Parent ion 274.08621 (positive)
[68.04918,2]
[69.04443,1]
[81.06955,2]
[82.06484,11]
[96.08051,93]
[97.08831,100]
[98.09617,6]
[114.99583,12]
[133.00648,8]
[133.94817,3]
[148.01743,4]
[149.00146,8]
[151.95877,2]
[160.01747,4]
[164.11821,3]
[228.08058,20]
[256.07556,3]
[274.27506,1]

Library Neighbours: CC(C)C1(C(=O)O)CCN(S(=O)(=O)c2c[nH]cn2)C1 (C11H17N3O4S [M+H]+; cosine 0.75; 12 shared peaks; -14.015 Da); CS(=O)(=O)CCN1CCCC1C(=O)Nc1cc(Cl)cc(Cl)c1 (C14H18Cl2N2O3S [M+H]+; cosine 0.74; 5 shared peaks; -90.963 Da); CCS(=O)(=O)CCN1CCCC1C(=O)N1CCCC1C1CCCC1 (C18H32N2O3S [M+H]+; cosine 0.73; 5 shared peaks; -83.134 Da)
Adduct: [M+H]+
Candidate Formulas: C18H11NO2 (-0.2 ppm), C10H21ClFNS2 (+0.5 ppm), C10H15N3O4S (+2.2 ppm), C12H17Cl2N3 (-3.7 ppm), C6H14F2N5O3P (-4.8 ppm); 20 CHNOPSFCl formulas within 5 ppm
Formula: C10H15N3O4S
Precursor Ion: C10H16N3O4S+
Neutral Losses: CH2O2 (formic acid (or H2O + CO)) to 228.08058
Rdbe: 5
Smiles: CCC1(C(=O)O)CCN(S(=O)(=O)c2cnc[nH]2)C1
Instrument: Orbitrap ID-X
Collision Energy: 30% (normalized)
